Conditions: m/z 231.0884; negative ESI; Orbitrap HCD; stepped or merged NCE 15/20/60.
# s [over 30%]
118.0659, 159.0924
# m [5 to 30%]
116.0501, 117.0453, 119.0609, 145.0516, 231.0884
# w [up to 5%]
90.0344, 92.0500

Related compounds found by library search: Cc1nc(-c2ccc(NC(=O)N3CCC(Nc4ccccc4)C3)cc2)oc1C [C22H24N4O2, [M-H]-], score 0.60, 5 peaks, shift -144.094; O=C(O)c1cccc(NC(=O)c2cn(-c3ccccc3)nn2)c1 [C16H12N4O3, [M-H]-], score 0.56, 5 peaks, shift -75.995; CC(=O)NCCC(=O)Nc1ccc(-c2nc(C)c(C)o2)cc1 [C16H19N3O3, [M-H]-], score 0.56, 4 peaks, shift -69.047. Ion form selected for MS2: [M-H]-. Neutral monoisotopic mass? 232.0960. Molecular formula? C11H12N4O2. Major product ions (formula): 145.0516 C7H5N4-. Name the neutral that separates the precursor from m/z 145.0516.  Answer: C4H6O2. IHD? 8. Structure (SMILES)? CC(C)(C(=O)O)n1cc(-c2ccccn2)nn1.
